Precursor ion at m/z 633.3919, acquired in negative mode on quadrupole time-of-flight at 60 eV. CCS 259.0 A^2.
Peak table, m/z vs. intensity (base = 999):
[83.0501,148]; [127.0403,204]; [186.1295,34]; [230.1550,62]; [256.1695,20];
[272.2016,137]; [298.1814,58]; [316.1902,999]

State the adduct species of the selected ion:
[2M-H]-
Determine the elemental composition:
C19H27NO3
Top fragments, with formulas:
316.1902 C19H26NO3-; 272.2016 C18H26NO-; 230.1550 C15H20NO-; 127.0403 C6H7O3-; 83.0501 C5H7O-
Which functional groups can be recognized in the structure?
carboxylic acid, amide, benzene ring
Can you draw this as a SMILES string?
CC(CC(=O)O)CC(=O)N1CCc2ccc(C(C)(C)C)cc2C1
